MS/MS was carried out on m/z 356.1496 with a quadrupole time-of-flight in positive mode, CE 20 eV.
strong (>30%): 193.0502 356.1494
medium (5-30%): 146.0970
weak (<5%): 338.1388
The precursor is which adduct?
[M+H]+
Assigned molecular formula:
C20H21NO5
Main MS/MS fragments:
338.1388 C20H20NO4+, 193.0502 C10H9O4+, 146.0970 C10H12N+
Structure, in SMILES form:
COc1cc(C(=O)N2CCc3ccccc3C2CO)cc2c1OCCO2
